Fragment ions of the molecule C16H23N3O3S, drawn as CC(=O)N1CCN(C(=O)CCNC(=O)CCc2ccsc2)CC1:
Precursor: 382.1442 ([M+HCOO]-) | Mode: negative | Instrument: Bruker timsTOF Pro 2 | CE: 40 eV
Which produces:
m/z	rel_int	Ion
84.0452	4	C4H6NO-
96.0465	6	C5H6NO-
111.0272	41	C6H7S-
111.0321	16
127.0865	43	C6H11N2O-
139.0874	51	C7H11N2O-
154.0325	100	C7H8NOS-
169.0967	7	C8H13N2O2-
181.0965	2	C9H13N2O2-
Collision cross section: 191.7
